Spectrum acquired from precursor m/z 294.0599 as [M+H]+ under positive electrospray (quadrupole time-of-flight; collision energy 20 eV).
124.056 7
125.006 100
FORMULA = C14H12FNO3S
PRECURSOR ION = C14H13FNO3S+
FRAGMENTS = 125.006 C6H5OS+, 124.056 C7H7FN+
SMILES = Cc1ccsc1C(=O)NC(C(=O)O)c1ccccc1F
NAME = 2-(2-fluorophenyl)-2-[(3-methylthiophen-2-yl)formamido]acetic acid
